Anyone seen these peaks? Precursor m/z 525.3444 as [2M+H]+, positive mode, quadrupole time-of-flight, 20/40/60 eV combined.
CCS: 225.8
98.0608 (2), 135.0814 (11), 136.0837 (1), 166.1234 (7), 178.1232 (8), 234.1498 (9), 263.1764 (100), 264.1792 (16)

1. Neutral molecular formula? C15H22N2O2
2. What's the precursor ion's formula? C30H45N4O4+
3. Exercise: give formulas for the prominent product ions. 263.1764 C15H23N2O2+, 234.1498 C14H20NO2+, 135.0814 C9H11O+
4. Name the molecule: N-[2-(2-methoxyphenyl)ethyl]-N-methylpyrrolidine-3-carboxamide
5. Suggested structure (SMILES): COc1ccccc1CCN(C)C(=O)C1CCNC1
